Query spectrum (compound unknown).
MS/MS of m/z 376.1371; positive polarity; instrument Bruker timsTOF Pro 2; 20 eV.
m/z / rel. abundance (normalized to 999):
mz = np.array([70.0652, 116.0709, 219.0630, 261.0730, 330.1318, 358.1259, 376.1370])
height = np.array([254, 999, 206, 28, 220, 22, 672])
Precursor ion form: [M+H]+
Which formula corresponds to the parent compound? C17H20F3NO5
Resolved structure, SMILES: COc1cc(CCC(=O)N2CCCC2C(=O)O)ccc1OCC(F)(F)F
Exam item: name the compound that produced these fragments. 1-{3-[3-methoxy-4-(2,2,2-trifluoroethoxy)phenyl]propanoyl}pyrrolidine-2-carboxylic acid
